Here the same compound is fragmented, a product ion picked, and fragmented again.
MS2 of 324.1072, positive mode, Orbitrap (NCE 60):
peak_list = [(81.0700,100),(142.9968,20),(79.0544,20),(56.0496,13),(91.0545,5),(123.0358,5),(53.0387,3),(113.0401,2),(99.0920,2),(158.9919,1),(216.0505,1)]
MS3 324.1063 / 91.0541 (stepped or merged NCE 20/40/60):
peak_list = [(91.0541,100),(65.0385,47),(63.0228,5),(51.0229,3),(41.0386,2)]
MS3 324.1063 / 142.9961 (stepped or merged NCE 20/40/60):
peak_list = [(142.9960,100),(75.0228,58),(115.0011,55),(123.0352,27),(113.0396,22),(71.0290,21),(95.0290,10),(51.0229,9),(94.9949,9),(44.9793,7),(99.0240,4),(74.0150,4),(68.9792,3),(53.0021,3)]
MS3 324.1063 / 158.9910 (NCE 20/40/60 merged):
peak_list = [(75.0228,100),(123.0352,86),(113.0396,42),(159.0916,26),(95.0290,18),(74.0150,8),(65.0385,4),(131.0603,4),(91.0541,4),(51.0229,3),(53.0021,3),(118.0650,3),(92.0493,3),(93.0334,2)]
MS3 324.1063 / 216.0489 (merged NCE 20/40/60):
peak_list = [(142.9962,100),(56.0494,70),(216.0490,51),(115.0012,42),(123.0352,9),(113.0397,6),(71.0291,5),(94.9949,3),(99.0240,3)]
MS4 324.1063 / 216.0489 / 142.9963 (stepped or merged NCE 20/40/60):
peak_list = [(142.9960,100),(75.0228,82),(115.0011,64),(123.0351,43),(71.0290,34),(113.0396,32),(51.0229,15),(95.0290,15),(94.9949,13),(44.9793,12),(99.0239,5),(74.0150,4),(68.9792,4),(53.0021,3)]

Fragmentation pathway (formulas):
C16H19FNO3S+, minus C9H12FNO3S gives C7H7+
C16H19FNO3S+, minus C10H15NO2 gives C6H4FOS+
C16H19FNO3S+, minus C10H15NO gives C6H4FO2S+
C16H19FNO3S+, minus C7H8O gives C9H11FNO2S+, minus C3H7NO gives C6H4FOS+
{"adduct": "[M+H]+", "formula": "C16H18FNO3S", "smiles": "C1(C(=O)N2CC(S(=O)(=O)c3ccc(F)cc3)C2)CC=CCC1"}
